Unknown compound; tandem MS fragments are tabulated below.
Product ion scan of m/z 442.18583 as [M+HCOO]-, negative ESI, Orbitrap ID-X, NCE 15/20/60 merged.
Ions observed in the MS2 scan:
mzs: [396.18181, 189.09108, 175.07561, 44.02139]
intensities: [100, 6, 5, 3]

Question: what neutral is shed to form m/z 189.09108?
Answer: C12H15NO5
Question: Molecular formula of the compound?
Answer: C23H27NO5
Question: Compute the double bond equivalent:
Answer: 11
Question: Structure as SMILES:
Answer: CCOC(=O)c1ccc(NC(=O)C2(c3ccc(OC)c(OC)c3)CCCC2)cc1
